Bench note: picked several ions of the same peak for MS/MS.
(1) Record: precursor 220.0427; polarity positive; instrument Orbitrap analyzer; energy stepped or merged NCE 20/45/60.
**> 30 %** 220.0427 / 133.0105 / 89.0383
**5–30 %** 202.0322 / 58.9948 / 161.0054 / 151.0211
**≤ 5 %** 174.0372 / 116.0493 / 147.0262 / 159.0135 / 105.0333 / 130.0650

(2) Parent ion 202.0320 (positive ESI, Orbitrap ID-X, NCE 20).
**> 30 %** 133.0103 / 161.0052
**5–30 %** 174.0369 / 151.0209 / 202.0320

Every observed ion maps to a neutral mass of 219.0354 from 220.0427 as [M+H]+, 219.0353 from 202.0320 as [M+H-H2O]+.
Question: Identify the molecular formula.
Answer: C11H9NO2S
Question: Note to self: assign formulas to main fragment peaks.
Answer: from the [M+H-H2O]+ precursor, 174.0369 C10H8NS+
Question: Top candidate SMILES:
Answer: Cc1nc(C(=O)O)c(-c2ccccc2)s1
